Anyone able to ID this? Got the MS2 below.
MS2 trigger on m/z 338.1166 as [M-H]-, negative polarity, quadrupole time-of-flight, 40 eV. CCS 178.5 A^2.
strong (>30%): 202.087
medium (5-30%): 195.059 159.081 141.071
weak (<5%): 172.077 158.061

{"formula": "C17H22ClNO4", "smiles": "CC(C)(CNC(=O)C1(c2ccccc2Cl)CCOCC1)C(=O)O"}
